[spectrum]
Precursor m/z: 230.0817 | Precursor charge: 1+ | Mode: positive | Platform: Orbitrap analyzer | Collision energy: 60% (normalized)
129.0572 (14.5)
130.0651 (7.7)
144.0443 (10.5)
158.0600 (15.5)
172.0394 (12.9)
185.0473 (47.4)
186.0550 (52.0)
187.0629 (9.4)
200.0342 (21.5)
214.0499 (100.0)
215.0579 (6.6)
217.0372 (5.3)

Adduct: [M+H]+
Formula: C13H11NO3
Smiles: c1(OC)c2cc(OC)ccc2nc2occc12
Name: Pteleine
